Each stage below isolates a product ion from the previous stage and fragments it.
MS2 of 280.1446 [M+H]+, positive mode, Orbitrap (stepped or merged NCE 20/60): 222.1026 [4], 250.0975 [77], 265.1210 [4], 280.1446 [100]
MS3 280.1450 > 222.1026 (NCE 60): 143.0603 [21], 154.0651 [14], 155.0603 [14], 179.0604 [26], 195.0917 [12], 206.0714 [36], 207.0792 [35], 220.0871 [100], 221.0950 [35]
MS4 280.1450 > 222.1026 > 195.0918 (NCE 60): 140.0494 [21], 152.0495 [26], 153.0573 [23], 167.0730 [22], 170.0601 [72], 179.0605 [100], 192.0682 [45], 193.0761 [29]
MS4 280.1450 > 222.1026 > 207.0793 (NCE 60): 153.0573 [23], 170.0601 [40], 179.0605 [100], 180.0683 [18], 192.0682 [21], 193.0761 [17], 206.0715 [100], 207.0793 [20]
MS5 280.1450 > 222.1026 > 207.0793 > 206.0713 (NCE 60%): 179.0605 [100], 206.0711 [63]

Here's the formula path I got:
C17H18N3O+ -(C3H6O)-> C14H12N3+ -(CHN)-> C13H11N2+
C17H18N3O+ -(C3H6O)-> C14H12N3+ -(CH3)-> C13H9N3+ -(H)-> C13H8N3+
{"formula": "C17H17N3O", "class": "Amines", "smiles": "COc1ccc(N(C)c2nc(C)nc3ccccc23)cc1", "name": "Verubulin"}
